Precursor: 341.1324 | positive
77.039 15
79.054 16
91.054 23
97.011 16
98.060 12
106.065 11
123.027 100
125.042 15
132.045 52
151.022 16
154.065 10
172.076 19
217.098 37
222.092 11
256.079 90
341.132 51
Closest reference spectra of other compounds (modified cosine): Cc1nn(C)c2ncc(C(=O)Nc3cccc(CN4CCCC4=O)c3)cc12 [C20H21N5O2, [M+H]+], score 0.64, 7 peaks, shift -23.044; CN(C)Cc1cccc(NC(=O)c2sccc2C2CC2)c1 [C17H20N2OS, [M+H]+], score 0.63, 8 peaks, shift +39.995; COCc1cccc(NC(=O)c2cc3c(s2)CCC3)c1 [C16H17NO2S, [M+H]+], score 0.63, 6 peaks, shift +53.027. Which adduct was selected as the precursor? [M+H]+. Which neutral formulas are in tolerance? C19H20N2O2S (+1.7 ppm), C8H20ClF3N6O3 (+4.0 ppm), C14H26FO4PS (-6.5 ppm), C11H17ClN10O (-7.1 ppm); 69 CHNOPSFCl formulas within 10 ppm. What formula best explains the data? C19H20N2O2S. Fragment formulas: 256.079 C15H14NOS+; 217.098 C12H13N2O2+; 172.076 C11H10NO+; 151.022 C8H7OS+; 132.045 C8H6NO+; 123.027 C7H7S+; 97.011 C5H5S+; 91.054 C7H7+. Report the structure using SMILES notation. O=C(Nc1cccc(CN2CCCC2=O)c1)c1sccc1C1CC1. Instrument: Bruker timsTOF Pro 2. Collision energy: 20/40/60 eV combined. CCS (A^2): 178.6.
